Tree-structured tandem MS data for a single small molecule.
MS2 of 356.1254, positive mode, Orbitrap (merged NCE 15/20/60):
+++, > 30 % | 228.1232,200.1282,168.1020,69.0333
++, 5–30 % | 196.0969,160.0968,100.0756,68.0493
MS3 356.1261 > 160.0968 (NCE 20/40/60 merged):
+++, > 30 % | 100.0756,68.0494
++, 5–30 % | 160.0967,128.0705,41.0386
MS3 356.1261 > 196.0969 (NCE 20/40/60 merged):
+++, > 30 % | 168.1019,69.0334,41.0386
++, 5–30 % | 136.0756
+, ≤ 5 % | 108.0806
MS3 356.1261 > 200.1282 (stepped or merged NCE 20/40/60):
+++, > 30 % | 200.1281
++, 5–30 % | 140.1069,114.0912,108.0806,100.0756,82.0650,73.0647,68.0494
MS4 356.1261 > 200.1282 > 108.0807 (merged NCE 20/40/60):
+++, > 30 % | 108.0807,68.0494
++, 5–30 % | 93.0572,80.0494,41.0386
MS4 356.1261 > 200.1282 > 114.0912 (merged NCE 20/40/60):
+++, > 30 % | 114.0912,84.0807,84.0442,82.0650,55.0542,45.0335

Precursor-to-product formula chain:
C17H23ClNO5+ -(C10H9ClO2)-> C7H14NO3+
C17H23ClNO5+ -(C7H9ClO2)-> C10H14NO3+
C17H23ClNO5+ -(C7H5ClO2)-> C10H18NO3+ -(C3H8O3)-> C7H10N+
C17H23ClNO5+ -(C7H5ClO2)-> C10H18NO3+ -(C4H6O2)-> C6H12NO+
{"adduct": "[M+H]+", "formula": "C17H22ClNO5", "smiles": "COC(=O)C1CC(OC)CN1C(=O)C(C)(C)Oc1ccc(Cl)cc1"}
